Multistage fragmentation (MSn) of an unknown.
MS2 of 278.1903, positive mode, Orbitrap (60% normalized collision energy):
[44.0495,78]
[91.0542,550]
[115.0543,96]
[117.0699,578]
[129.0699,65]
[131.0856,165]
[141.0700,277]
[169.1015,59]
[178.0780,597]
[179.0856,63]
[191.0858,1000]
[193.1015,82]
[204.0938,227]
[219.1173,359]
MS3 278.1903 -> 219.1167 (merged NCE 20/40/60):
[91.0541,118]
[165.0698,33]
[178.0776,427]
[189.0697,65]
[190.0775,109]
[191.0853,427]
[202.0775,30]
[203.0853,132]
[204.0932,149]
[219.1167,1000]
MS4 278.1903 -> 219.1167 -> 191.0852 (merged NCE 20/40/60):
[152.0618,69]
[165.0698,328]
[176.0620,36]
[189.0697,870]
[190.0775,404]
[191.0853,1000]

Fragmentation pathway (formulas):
C20H24N+ -(C3H9N)-> C17H15+ -(C2H4)-> C15H11+
Which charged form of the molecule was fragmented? [M+H]+. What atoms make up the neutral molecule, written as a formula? C20H23N. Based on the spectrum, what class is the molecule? Benzenoids / Anthracenes. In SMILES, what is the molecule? CNCCCC12CCC(c3ccccc31)c1ccccc12. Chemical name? maprotiline.
